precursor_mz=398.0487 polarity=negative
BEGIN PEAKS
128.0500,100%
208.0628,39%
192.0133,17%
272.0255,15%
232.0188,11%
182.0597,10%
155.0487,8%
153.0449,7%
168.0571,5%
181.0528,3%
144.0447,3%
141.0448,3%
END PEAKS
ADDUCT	[M-H]-
NEUTRAL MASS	399.0557
FORMULA	C18H14ClN5O2S
SMILES	c1(Cn2cnc(NS(=O)(=O)c3cnc4ccccc4c3)n2)ccc(Cl)cc1
INSTRUMENT	Bruker timsTOF Pro 2
COLLISION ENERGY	60 eV
CCS	189.4
